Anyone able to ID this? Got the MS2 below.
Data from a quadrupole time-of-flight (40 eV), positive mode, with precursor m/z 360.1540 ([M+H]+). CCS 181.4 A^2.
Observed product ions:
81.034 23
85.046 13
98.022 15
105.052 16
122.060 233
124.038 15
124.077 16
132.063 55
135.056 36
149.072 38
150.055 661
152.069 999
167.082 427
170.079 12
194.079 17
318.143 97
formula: C16H20F3N3O3
smiles: C1C(NC(=O)c2cc(C)nc(OC)c2)CCC(C(F)(F)F)N1C(C)=O
name: N-[1-acetyl-6-(trifluoromethyl)piperidin-3-yl]-2-methoxy-6-methylpyridine-4-carboxamide
